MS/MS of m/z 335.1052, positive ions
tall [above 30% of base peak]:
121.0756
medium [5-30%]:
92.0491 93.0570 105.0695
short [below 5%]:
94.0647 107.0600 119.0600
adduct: [M+H]+
candidate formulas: C11H25Cl2N2O3P (-0.2 ppm), C16H18N2O4S (-2.4 ppm), C8H17ClF2N6O4 (+3.4 ppm), C12H11F5N6 (+4.2 ppm); 46 CHNOPSFCl formulas within 5 ppm
formula: C16H18N2O4S
fragments: 121.0756 C7H9N2+; 107.0600 C6H7N2+; 105.0695 C8H9+; 93.0570 C6H7N+; 92.0491 C6H6N+
smiles: CCc1ccccc1S(=O)(=O)N(CC(=O)O)Cc1cccnc1
instrument: Orbitrap ID-X
collision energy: 45% (normalized)
